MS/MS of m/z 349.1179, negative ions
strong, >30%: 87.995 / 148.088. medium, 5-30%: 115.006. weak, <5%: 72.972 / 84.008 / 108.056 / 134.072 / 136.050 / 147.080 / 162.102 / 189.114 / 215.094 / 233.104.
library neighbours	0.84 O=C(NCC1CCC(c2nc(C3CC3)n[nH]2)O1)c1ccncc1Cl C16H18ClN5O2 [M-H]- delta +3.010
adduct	[M-H]-
neutral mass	350.1258
formula	C15H19ClN6O2
smiles	N(CC1CCC(c2nc(C3CC3)n[nH]2)O1)C(=O)c1c(Cl)cnn1C
instrument	Bruker timsTOF Pro 2
collision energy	40 eV
ccs	180.3
